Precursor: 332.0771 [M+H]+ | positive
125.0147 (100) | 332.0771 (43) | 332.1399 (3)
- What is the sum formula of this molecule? C14H13ClF3N3O
- Output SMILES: Cc1nn(Cc2ccccc2Cl)c(C)c1NC(=O)C(F)(F)F
- Instrument: Orbitrap ID-X
- Energy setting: 20% (normalized)
